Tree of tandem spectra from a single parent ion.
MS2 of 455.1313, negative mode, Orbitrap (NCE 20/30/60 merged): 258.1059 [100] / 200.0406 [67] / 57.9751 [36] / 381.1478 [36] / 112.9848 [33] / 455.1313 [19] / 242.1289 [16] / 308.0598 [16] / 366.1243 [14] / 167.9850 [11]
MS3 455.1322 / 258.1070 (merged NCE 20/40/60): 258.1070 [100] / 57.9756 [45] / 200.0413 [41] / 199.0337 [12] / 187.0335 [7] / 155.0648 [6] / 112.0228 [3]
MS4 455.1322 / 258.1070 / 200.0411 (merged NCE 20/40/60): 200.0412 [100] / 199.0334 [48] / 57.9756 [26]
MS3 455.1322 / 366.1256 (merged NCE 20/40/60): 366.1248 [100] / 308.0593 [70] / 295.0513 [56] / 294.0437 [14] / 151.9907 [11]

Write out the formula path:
C23H24ClN4O2S-, minus C9H8ClNO2 gives C14H16N3S-, minus C3H8N gives C11H8N2S-
- Adduct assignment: [M-H]-
- Give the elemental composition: C23H25ClN4O2S
- Candidate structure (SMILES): C(SC1=NC2(CCN(C)CC2)N=C1c1ccccc1)C(=O)Nc1ccc(OC)c(Cl)c1
